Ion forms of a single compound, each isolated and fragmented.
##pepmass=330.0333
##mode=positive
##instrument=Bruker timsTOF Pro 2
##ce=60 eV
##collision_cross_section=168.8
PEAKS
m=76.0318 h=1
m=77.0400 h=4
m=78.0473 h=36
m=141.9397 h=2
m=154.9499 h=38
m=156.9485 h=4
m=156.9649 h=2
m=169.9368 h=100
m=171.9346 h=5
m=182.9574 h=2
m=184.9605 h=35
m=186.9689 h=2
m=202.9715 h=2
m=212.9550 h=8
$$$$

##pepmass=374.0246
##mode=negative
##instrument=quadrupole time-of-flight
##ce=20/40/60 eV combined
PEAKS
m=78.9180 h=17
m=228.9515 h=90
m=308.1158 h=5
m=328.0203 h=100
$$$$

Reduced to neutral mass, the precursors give 329.0260 from 330.0333 as [M+H]+, 329.0264 from 374.0246 as [M+HCOO]-.
{"formula": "C13H16BrNO4", "fragments": "from the [M+H]+ precursor, 212.9550 C8H6BrO2+; 184.9605 C7H6BrO+; 169.9368 C6H3BrO+; 154.9499 C6H4Br+; 78.0473 C6H6+", "smiles": "C1(CO)CC(O)CN1C(=O)c1cc(Br)cc(OC)c1"}
